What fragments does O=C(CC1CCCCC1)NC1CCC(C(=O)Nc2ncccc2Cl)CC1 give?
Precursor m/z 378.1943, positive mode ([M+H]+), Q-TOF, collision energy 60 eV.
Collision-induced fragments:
236.095 (11),
129.022 (93),
126.092 (100),
111.995 (9),
93.046 (7),
83.086 (11),
81.070 (16),
79.055 (5)
Collision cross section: 192.5
